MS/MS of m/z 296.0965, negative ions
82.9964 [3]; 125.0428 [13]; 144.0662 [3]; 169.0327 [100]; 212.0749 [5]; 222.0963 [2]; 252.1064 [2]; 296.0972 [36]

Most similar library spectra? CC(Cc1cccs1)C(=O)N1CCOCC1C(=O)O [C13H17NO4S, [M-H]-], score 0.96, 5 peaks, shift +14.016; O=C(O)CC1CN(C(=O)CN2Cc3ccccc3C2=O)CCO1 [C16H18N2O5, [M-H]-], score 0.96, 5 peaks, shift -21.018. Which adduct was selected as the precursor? [M-H]-. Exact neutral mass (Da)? 297.1035. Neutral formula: C14H19NO4S. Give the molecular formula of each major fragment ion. 212.0749 C10H14NO2S-; 125.0428 C7H9S-. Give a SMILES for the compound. C(C(=O)O)C1CN(C(=O)C(C)Cc2cccs2)CCO1. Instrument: Bruker timsTOF Pro 2. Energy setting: 20/40/60 eV combined. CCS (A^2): 170.3.
